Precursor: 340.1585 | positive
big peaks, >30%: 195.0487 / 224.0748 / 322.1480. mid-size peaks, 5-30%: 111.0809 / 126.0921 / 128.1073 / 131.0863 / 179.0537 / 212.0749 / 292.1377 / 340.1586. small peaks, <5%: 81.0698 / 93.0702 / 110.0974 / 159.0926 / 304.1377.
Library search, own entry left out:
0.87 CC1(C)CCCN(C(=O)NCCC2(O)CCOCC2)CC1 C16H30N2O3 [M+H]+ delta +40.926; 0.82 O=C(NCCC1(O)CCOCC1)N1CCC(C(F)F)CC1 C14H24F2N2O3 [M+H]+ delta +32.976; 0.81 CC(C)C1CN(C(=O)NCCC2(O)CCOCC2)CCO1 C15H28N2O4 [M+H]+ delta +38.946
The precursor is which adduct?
[M+H]+
Theoretical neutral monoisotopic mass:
339.1504
Which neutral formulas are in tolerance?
C14H26FNO5S (-1.0 ppm), C17H25NO4S (+2.3 ppm), C14H27Cl2N3O2 (+9.4 ppm); 42 CHNOPSFCl formulas within 10 ppm
Formula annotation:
C17H25NO4S
Which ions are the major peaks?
322.1480 C17H24NO3S+; 292.1377 C16H22NO2S+; 224.0748 C11H14NO2S+; 212.0749 C10H14NO2S+; 195.0487 C10H11O2S+; 131.0863 C10H11+; 126.0921 C7H12NO+; 111.0809 C7H11O+
Tentative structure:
O=S(=O)(NCC1(CCO)CCOC1)c1ccc2c(c1)CCCC2
Instrument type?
Bruker timsTOF Pro 2
Energy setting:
20 eV
Collision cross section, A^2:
180.3
